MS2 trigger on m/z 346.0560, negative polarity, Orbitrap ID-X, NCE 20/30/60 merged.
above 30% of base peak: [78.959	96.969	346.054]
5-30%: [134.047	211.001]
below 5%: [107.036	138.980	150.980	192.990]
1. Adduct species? [M-H]-
2. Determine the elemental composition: C10H14N5O7P
3. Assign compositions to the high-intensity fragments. 211.001 C5H8O7P-, 150.980 C3H4O5P-, 134.047 C5H4N5-, 96.969 H2O4P-, 78.959 O3P-
4. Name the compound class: Purine ribonucleotides
5. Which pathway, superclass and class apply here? Carbohydrates; Nucleosides; Purine nucleos(t)ides
6. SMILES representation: Nc1ncnc2c1ncn2C1OC(COP(=O)(O)O)C(O)C1O
7. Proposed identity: 5'-adenylic acid
8. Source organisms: Homo sapiens, Caenorhabditis elegans, among others
